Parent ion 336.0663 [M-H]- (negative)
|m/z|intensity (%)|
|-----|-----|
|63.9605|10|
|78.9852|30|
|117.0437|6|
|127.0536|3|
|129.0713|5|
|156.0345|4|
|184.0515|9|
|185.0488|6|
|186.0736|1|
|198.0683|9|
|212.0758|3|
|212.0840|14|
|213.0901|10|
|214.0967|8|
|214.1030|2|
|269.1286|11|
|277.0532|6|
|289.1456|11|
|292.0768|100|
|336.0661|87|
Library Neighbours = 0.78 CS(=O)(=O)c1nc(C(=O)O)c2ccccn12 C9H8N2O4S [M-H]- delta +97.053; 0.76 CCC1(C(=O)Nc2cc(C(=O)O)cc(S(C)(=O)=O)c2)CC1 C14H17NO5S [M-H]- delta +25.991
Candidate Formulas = C14H15N3O5S (+1.0 ppm), C10H15N3O10 (-6.4 ppm), C10H21ClFNO6S (-7.8 ppm); 92 CHNOPSFCl formulas within 10 ppm
Formula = C14H15N3O5S
Precursor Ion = C14H14N3O5S-
Fragments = 292.0768 C13H14N3O3S-; 212.0840 C12H10N3O-; 198.0683 C11H8N3O-; 184.0515 C10H6N3O-; 78.9852 CH3O2S-
Neutral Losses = CO2 (carbon dioxide) to 292.0768
Groups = carboxylic acid; amide; sulfone; pyridine; pyrrolidine; imidazole
Smiles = CS(=O)(=O)c1nc(C(=O)N2CCCC2C(=O)O)c2ccccn12
Name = (2R)-1-{3-methanesulfonylimidazo[1,5-a]pyridine-1-carbonyl}pyrrolidine-2-carboxylic acid
Instrument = Bruker timsTOF Pro 2
Collision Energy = stepped 20/40/60 eV
Ccs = 180.9
